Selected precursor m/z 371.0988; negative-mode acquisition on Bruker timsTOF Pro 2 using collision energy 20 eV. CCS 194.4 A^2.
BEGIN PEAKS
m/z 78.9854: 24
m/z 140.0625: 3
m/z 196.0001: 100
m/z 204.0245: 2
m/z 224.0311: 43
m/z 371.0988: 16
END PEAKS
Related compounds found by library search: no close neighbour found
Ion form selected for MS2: [M-H]-
Formula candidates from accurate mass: C15H18F2N4O3S (-1.9 ppm), C9H17F5N4O6 (-2.0 ppm), C14H26Cl2N2O3S (+5.3 ppm); 132 CHNOPSFCl formulas within 10 ppm
Elemental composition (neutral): C15H18F2N4O3S
Q: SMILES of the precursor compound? Cc1ccc(NC(=O)C(C)n2nc(C(F)F)c(S(C)(=O)=O)n2)c(C)c1
What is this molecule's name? 2-[4-(difluoromethyl)-5-methanesulfonyl-2H-1,2,3-triazol-2-yl]-N-(2,4-dimethylphenyl)propanamide
